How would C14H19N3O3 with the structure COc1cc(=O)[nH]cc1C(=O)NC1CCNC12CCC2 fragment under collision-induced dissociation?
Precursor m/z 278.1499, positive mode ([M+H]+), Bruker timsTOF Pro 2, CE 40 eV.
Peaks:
above 30% of base peak: 152.035
5-30%: 98.097; 110.097
below 5%: 82.066; 92.998; 120.009; 124.040; 127.124; 169.062
CCS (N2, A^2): 167.1
